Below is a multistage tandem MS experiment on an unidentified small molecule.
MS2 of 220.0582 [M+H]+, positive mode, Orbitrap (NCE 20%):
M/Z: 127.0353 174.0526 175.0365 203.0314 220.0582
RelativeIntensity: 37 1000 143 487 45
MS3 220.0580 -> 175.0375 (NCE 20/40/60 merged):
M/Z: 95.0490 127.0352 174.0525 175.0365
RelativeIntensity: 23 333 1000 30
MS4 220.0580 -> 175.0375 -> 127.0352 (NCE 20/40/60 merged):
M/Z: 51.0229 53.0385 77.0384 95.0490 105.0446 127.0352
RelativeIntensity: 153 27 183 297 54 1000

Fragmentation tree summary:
C9H9F3NO2+ -(CH3NO)-> C8H6F3O+ -(CHFO)-> C7H5F2+
FORMULA: C9H8F3NO2
SMILES: NC(C(=O)O)c1ccc(C(F)(F)F)cc1
